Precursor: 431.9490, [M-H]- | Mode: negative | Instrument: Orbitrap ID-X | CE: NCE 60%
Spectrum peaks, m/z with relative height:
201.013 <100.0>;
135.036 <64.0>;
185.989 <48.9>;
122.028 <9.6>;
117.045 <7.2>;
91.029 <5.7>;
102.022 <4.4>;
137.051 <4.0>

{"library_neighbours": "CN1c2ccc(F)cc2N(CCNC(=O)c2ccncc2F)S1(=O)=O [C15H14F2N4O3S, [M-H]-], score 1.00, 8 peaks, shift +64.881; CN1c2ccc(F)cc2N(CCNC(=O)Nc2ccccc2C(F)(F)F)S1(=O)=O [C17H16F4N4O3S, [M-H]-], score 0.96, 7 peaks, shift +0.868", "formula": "C14H13BrFN3O3S2", "precursor_ion": "C14H12BrFN3O3S2-", "fragments": "117.045 C7H5N2-", "smiles": "CN1c2ccc(F)cc2N(CCNC(=O)c2cc(Br)cs2)S1(=O)=O"}
